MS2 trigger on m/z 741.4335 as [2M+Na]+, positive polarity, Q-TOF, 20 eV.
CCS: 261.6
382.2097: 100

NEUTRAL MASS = 359.2209
FORMULA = C20H29N3O3
